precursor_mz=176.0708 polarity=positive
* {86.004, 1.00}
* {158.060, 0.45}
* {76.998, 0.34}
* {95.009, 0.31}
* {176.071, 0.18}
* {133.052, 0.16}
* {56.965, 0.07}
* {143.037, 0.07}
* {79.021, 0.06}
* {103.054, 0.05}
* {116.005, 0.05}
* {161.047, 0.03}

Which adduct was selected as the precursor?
[M+H-2H2O]+
Theoretical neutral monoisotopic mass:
211.0845
Which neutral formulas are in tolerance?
C10H13NO4 (+0.9 ppm), C8H15F2NOS (+1.9 ppm), C7H14FNO5 (-4.5 ppm); 4 CHNOPSFCl formulas within 5 ppm
So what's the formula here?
C10H13NO4
The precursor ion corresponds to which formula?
C10H10NO2+
Main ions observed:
158.060 C10H8NO+, 143.037 C9H5NO+, 133.052 C8H7NO+
SMILES:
Cc1cccc(=O)n1CC(C)(O)C(=O)O
Instrument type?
Orbitrap ID-X
Collision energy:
NCE 45
